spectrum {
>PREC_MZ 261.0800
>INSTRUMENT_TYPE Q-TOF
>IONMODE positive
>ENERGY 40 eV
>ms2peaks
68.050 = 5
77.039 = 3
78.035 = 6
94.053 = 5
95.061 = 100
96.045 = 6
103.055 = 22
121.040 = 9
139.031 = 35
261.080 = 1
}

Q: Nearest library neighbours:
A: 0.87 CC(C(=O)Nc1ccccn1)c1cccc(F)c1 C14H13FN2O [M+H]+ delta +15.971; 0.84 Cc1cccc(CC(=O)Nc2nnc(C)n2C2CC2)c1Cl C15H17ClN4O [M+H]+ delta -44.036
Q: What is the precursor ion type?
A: [M+H]+
Q: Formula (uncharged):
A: C14H13ClN2O
Q: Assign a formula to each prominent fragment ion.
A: 139.031 C8H8Cl+; 121.040 C6H5N2O+; 103.055 C8H7+; 95.061 C5H7N2+; 94.053 C5H6N2+; 78.035 C5H4N+; 77.039 C6H5+
Q: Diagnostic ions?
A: 77.039 = phenyl
Q: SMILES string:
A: CC(C(=O)Nc1cccnc1)c1ccc(Cl)cc1
Q: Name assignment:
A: 2-(4-chlorophenyl)-N-(pyridin-3-yl)propanamide
